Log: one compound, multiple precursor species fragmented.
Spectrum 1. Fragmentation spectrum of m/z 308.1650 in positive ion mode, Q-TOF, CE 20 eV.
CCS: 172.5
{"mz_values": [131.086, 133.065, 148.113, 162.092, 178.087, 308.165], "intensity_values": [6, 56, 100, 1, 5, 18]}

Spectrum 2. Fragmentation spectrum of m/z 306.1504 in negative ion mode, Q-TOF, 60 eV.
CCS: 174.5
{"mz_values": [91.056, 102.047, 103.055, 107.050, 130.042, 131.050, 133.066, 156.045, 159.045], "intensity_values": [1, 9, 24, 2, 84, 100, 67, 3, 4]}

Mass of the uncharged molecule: 307.1577 from 308.1650 as [M+H]+; 307.1577 from 306.1504 as [M-H]-.
What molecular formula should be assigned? C20H21NO2. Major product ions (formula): from the [M-H]- precursor, 133.066 C9H9O-; 131.050 C9H7O-; 130.042 C9H6O-; 103.055 C8H7-; 102.047 C8H6-. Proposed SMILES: O=C(NCC1(c2ccccc2)CC1)C1CCc2cccc(O)c21. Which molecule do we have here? 7-hydroxy-N-[(1-phenylcyclopropyl)methyl]-2,3-dihydro-1H-indene-1-carboxamide.
